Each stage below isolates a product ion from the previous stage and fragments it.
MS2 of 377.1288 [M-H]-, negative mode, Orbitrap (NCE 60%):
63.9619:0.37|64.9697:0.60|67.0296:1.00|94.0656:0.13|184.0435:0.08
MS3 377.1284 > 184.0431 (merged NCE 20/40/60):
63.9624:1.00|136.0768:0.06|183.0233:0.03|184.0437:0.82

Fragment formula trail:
C17H21N4O4S- -(C9H11N3O2)-> C8H10NO2S-
- Chemical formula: C17H22N4O4S
- Compound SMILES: CN(C)c1cccc(S(=O)(=O)N2CCCC(n3cc(C(=O)O)cn3)C2)c1
